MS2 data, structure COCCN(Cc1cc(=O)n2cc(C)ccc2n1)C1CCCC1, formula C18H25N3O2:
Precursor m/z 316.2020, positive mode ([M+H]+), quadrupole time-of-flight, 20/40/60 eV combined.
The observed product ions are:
strong (>30%): 145.0764 [C9H9N2+] 173.0715 [C10H9N2O+] 248.1400 [C13H18N3O2+] 316.2028 [C18H26N3O2+]
medium (5-30%): 92.0497 119.0607 [C7H7N2+] 171.0794 172.0870 [C10H10N3+] 216.1133 [C12H14N3O+]
weak (<5%): 91.0544 [C7H7+] 230.1289 [C13H16N3O+]
CCS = 177.1
